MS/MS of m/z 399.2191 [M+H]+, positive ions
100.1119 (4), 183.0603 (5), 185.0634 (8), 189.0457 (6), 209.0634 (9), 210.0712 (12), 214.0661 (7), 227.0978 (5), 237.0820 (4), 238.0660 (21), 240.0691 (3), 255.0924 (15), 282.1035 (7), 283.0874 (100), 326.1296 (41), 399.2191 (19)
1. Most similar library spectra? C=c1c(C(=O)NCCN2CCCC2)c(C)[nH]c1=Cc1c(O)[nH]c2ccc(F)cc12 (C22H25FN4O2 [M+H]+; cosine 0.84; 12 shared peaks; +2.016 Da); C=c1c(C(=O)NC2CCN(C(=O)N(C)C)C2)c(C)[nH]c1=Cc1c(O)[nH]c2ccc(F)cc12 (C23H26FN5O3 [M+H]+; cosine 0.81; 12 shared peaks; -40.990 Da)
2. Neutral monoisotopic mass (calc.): 398.2118
3. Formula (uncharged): C22H27FN4O2
4. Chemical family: Organoheterocyclic compounds > Indoles and derivatives > Indolines
5. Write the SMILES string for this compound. CCN(CC)CCNC(=O)c1c(C)[nH]c(C=C2C(=O)Nc3ccc(F)cc32)c1C
6. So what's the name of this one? Sunitinib
7. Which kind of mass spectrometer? Orbitrap ID-X, MSn scans merged into one pseudo-MS2
8. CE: merged NCE 20/30/40/60
